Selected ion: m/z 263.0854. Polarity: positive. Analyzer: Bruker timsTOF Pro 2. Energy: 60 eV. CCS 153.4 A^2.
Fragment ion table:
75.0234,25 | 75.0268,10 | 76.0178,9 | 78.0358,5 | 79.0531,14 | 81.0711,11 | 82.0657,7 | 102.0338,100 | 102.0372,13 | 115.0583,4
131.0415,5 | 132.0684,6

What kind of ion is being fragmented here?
[M+H-CH3OH]+
Which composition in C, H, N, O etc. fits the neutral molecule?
C14H18N2O3S
Any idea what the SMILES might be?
C1CCC(NS(=O)(=O)c2ccccc2C#N)C(OC)C1
